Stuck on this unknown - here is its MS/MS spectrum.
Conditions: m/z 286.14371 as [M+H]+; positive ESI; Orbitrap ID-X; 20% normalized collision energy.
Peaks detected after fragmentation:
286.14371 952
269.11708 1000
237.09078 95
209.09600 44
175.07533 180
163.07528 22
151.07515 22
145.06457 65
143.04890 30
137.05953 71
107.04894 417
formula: C17H19NO3
class: Organoheterocyclic compounds / Isoquinolines and derivatives
name: Coclaurine
smiles: COc1cc2c(cc1O)C(Cc1ccc(O)cc1)NCC2
reported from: Annona muricata, Stephania excentrica, Ziziphus jujuba, Stephania cephalantha and 29 more
